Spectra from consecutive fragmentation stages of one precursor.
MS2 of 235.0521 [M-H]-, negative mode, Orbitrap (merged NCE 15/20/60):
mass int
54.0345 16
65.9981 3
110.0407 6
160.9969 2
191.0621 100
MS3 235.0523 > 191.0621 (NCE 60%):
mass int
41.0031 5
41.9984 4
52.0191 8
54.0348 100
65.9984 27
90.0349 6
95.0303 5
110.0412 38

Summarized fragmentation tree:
C11H8FN2O3- -(CO2)-> C10H8FN2O-
FORMULA	C11H9FN2O3
NAME	2-[1-(4-fluorophenyl)-5-oxo-2,5-dihydro-1H-pyrazol-3-yl]acetic acid
SMILES	O=C(O)Cc1cc(=O)n(-c2ccc(F)cc2)[nH]1
